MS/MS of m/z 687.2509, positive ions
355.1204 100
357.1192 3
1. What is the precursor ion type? [2M+Na]+
2. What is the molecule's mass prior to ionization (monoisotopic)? 332.1307
3. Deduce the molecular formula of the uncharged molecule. C16H20N4O2S
4. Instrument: Bruker timsTOF Pro 2
5. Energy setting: 20 eV
6. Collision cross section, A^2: 240.8
